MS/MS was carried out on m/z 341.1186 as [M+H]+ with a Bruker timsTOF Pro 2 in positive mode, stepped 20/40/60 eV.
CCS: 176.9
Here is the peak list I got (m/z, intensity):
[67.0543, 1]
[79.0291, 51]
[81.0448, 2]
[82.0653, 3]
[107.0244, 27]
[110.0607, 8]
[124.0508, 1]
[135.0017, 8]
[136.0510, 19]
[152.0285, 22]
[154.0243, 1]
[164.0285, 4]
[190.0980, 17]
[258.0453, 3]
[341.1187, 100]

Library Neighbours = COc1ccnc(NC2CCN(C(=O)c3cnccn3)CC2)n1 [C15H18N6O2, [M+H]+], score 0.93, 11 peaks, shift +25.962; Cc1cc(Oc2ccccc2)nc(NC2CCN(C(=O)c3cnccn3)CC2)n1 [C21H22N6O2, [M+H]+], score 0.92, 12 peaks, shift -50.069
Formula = C16H16N6OS
Fragments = 152.0285 C6H6N3S+; 107.0244 C5H3N2O+; 79.0291 C4H3N2+
Smiles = C1CN(C(=O)c2cnccn2)CCC1Nc1ncnc2sccc12
Name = 1-(pyrazine-2-carbonyl)-N-{thieno[2,3-d]pyrimidin-4-yl}piperidin-4-amine
